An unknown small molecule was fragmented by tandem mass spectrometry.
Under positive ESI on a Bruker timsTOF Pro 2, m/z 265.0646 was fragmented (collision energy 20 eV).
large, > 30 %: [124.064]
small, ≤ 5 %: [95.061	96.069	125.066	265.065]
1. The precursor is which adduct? [M+H]+
2. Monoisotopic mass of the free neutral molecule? 264.0569
3. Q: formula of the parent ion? C12H13N2O3S+
4. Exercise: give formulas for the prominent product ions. 124.064 C6H8N2O+
5. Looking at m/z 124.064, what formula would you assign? C6H8N2O+
6. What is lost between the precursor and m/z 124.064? C6H5O2S
7. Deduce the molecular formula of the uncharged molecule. C12H12N2O3S
8. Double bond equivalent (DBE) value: 8
9. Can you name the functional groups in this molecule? sulfonamide; benzene ring; pyridine
10. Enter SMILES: Cc1ccc(NS(=O)(=O)c2ccccc2)c(O)n1
